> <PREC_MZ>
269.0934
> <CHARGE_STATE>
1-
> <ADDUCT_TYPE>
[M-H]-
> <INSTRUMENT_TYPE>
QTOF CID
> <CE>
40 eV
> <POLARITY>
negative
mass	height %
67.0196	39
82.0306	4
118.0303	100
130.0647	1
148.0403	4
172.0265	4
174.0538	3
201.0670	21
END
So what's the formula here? C15H14N2O3. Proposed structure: O=C(NC1CC1)c1ccc(NC(=O)c2ccco2)cc1.
